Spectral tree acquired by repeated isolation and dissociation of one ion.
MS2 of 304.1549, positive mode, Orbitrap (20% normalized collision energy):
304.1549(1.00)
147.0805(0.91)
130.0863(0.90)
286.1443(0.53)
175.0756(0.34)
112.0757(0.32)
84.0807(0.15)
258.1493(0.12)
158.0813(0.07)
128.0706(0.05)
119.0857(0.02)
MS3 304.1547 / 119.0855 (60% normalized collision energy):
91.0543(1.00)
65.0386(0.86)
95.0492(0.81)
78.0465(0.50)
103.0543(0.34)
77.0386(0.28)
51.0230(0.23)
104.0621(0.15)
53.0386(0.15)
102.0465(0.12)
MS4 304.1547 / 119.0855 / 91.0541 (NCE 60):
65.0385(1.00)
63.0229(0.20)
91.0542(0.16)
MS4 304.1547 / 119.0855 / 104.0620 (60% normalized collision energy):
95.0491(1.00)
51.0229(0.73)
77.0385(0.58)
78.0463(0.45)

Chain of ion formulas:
C17H22NO4+, minus C8H11NO4 gives C9H11+, minus C2H4 gives C7H7+
C17H22NO4+, minus C8H11NO4 gives C9H11+, minus CH3 gives C8H8+
Q: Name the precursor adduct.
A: [M+H]+
Q: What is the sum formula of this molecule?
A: C17H21NO4
Q: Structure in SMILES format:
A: Cc1cc2c(cc1C)OC(C(=O)N1CCCC(C(=O)O)C1)C2
